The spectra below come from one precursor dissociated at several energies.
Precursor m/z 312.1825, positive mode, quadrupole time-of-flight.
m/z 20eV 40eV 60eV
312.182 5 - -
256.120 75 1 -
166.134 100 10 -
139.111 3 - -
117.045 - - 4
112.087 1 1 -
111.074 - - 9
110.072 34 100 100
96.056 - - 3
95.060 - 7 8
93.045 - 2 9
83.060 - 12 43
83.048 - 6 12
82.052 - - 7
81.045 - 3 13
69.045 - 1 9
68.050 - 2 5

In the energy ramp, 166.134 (C9H16N3+) starts as the base peak and 110.072 (C5H8N3+) ends as it.
Adduct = [M+H]+
Fragments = 256.120 C13H14N5O+, 166.134 C9H16N3+, 110.072 C5H8N3+
Formula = C17H21N5O
Smiles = CC(Nc1cnn(C(C)(C)C)c1)C(=O)Nc1cccc(C#N)c1
